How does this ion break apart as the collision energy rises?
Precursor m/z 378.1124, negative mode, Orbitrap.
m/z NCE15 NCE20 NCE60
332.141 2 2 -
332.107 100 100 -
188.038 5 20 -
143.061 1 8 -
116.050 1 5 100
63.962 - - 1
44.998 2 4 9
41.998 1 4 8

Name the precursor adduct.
[M+HCOO]-
Identify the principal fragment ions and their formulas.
332.107 C16H18N3O3S-; 188.038 C7H10NO3S-
Formula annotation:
C16H19N3O3S
Compound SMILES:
O=C(NCC1CCCS(=O)(=O)C1)c1ccnn1-c1ccccc1
